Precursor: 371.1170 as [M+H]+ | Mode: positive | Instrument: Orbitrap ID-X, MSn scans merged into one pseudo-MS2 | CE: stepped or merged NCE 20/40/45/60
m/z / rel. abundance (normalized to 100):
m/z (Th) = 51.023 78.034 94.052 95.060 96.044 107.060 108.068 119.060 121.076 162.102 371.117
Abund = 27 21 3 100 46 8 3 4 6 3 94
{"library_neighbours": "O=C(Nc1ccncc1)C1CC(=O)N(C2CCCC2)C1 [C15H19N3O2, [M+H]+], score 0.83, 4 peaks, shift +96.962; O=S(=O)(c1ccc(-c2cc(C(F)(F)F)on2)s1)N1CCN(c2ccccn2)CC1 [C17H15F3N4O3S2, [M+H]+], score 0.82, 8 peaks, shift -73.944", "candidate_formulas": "C18H18N4O3S (-0.6 ppm), C15H24F2O4S2 (+3.6 ppm), C20H19ClF4 (-3.8 ppm); 58 CHNOPSFCl formulas within 5 ppm", "formula": "C18H18N4O3S", "precursor_ion": "C18H19N4O3S+", "fragments": "95.060 C5H7N2+; 78.034 C5H4N+; 51.023 C4H3+", "smiles": "c1ccnc(N2CCN(S(=O)(=O)c3ccc4[nH]c(=O)ccc4c3)CC2)c1", "name": "6-{[4-(PYRIDIN-2-YL)PIPERAZIN-1-YL]SULFONYL}-1,2-DIHYDROQUINOLIN-2-ONE"}
